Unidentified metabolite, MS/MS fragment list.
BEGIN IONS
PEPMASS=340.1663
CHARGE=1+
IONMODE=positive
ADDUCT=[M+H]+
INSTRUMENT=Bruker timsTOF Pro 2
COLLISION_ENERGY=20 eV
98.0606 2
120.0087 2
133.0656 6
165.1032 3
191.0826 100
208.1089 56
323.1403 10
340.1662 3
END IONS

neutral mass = 339.1583
precursor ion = C19H22N3O3+
fragments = 323.1403 C19H19N2O3+, 208.1089 C10H14N3O2+, 191.0826 C10H11N2O2+, 165.1032 C9H13N2O+, 133.0656 C9H9O+
neutral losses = H3N (ammonia) to 323.1403
formula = C19H21N3O3
rdbe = 11
groups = amide; alcohol; benzene ring; pyrrolidine
smiles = O=C(NC1c2ccccc2CC1O)c1c[nH]c(C(=O)N2CCCC2)c1
